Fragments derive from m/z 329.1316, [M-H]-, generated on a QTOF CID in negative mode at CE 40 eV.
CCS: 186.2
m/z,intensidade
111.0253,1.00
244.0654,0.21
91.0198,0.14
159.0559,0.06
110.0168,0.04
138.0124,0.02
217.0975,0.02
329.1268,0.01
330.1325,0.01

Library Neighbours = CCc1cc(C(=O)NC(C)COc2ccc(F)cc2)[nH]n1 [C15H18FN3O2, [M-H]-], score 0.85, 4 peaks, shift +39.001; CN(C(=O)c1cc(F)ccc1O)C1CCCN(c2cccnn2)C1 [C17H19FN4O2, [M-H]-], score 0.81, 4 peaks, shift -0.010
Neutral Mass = 330.1380
Formula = C18H19FN2O3
Rdbe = 10
Smiles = C1CC(Nc2ccc(NC(=O)c3c(O)cccc3F)cc2)CCO1
Name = 2-fluoro-6-hydroxy-N-{4-[(oxan-4-yl)amino]phenyl}benzamide
